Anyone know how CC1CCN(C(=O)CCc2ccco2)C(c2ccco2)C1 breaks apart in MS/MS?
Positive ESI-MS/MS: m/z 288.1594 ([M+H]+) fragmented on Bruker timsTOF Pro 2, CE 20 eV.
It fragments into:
149.097,100 C10H13O+
98.097,98 C6H12N+
220.133,27 C13H18NO2+
288.160,24 C17H22NO3+
166.123,20 C10H16NO+
152.071,19 C8H10NO2+
81.033,16 C5H5O+
123.045,15 C7H7O2+
140.071,13 C7H10NO2+
131.086,5 C10H11+
122.061,4 C7H8NO+
148.112,3 C10H14N+
121.102,3 C9H13+
232.096,2 C13H14NO3+
CCS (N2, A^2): 165.3
